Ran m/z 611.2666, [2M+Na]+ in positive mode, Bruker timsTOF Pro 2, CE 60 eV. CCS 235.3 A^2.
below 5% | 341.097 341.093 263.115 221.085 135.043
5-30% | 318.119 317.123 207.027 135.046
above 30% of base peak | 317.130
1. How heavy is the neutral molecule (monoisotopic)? 294.1380
2. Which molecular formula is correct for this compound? C15H19FN2O3
3. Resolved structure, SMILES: COC(=O)Nc1cc(NC(=O)C2CCCCC2)ccc1F
